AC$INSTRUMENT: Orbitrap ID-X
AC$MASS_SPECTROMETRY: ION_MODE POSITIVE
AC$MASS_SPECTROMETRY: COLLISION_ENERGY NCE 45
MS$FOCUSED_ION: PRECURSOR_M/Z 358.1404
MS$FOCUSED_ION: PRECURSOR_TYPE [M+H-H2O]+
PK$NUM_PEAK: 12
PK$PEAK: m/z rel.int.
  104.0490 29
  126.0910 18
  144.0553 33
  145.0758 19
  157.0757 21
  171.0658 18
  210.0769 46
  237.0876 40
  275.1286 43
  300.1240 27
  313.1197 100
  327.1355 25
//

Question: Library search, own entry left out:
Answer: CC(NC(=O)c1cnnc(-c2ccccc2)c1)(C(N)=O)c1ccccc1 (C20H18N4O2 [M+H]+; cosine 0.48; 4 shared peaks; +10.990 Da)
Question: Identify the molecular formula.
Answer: C19H17N7O2
Question: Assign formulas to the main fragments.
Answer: 237.0876 C12H9N6+; 210.0769 C11H8N5+; 104.0490 C7H6N+
Question: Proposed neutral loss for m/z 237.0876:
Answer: C7H7NO
Question: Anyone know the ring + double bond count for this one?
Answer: 15
Question: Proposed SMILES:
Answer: Cc1ccc(Nc2nc3nonc3nc2NNC(=O)c2ccccc2)cc1C
